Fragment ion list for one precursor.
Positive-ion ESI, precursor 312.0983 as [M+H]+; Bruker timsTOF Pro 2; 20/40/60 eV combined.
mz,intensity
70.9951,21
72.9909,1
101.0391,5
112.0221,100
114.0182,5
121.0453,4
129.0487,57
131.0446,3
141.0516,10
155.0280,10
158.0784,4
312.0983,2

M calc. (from [M+H]+): 312.0983 - 1.0073 = 311.0910 Da
10 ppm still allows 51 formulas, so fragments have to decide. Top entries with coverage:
C11H16F3N3O2S -1.6 ppm, 100%
C14H15F2N3OS +2.0 ppm, 100%
C12H20F2NO2PS -3.3 ppm, 100%
C10H15F2N3O6 -6.0 ppm, 100%
C7H12F3N9S +7.0 ppm, 100%
The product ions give C14H15F2N3OS and C10H15F2N3O6 the same support; formula: C14H15F2N3OS (+2.0 ppm, RDBE 8).
Fragment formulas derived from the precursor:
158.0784 C8H10F2N+, loss of C6H6N2OS
155.0280 C6H7N2OS+, loss of C8H9F2N
141.0516 C8H7F2+, loss of C6H9N3OS
129.0487 C5H9N2S+, loss of C9H7F2NO
121.0453 C8H6F+, loss of C6H10FN3OS
112.0221 C5H6NS+, loss of C9H10F2N2O
101.0391 C8H5+, loss of C6H11F2N3OS
In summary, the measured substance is Cc1nc(CNC(=O)NCCc2c(F)cccc2F)cs1, of composition C14H15F2N3OS.
Isomers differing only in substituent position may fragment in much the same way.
